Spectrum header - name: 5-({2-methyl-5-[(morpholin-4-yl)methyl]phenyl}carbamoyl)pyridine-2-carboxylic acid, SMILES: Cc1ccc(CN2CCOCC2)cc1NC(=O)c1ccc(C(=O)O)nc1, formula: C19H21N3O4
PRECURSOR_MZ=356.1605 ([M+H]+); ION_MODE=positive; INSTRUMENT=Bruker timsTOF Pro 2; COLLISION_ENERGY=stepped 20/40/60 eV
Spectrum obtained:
strong (>30%): 106.0292 182.0846 225.1025 269.0920 356.1610
medium (5-30%): 78.0341 120.0804 122.0248 150.0193 170.0971 180.0811 181.0794 184.0756 196.0993 197.1068 198.0911 207.0914 210.0782 312.1718
weak (<5%): 223.0872
